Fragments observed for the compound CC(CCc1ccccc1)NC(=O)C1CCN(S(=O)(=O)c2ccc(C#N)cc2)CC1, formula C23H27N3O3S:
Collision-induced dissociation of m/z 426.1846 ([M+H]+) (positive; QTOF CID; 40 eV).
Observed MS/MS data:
**Tall** 249.070
**Medium** 91.055 [C7H7+] / 195.023 / 165.997 [C7H4NO2S+] / 102.034 [C7H4N+] / 150.129 [C10H16N+]
**Short** 83.074 [C5H9N+] / 130.041
